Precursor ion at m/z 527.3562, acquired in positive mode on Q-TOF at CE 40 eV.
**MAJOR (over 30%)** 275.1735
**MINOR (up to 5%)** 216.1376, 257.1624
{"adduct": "[2M+Na]+", "formula": "C14H24N2O2", "rdbe": "4", "smiles": "C(N)(=O)CC1(O)CCCN(CC2=CCCCC2)C1"}
